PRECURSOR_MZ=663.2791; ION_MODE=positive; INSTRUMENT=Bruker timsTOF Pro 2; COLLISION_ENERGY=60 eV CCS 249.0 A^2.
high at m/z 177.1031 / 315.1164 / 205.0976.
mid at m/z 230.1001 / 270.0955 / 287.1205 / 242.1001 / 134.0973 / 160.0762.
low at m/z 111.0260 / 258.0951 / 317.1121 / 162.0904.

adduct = [2M+H]+
formula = C17H21N3O2S
smiles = Cc1ccc(NC(C)C(=O)NCCc2cccs2)cc1C(N)=O
